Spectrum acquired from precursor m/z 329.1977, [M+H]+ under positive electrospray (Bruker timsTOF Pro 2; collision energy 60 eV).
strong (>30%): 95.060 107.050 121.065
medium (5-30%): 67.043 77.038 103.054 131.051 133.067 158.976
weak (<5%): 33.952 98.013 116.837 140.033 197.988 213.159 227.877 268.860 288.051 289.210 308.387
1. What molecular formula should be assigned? C18H24N4O2
2. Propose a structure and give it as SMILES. CCOc1ccc(C2CC2NC(=O)N(C)Cc2cnn(C)c2)cc1
